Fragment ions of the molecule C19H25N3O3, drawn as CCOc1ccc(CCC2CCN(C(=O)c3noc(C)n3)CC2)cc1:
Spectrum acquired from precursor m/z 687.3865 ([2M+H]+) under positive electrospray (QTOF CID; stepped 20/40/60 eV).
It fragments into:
# DOMINANT (over 30%)
344.198, 302.186
# INTERMEDIATE (5 to 30%)
260.165, 135.080
# MINOR (up to 5%)
217.160, 161.097, 215.142, 232.171
Ion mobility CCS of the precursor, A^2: 277.0
